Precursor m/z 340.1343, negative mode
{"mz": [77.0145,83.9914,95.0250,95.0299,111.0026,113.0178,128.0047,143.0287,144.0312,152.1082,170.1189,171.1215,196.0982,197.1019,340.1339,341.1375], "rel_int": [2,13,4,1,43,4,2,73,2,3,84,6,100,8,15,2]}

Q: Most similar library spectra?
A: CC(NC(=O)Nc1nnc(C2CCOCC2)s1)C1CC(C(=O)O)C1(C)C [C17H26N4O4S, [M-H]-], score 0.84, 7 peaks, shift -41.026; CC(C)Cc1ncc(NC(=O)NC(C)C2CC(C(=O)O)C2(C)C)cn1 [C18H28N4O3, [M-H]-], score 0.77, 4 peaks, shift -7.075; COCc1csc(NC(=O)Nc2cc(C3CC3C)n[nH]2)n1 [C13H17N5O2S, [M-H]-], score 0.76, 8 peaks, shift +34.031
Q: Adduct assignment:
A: [M-H]-
Q: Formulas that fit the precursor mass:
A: C15H29ClFNS2 (+0.5 ppm), C8H20F5N7S (-1.6 ppm), C15H23N3O4S (+1.9 ppm), C16H19N7S (-2.0 ppm), C13H25F2N3OS2 (+2.5 ppm); 53 CHNOPSFCl formulas within 10 ppm
Q: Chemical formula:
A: C15H23N3O4S
Q: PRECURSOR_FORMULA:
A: C15H22N3O4S-
Q: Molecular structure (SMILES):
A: COCc1csc(NC(=O)NC(C)C2CC(C(=O)O)C2(C)C)n1
Q: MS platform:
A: Bruker timsTOF Pro 2
Q: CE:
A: stepped 20/40/60 eV
Q: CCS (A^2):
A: 187.7
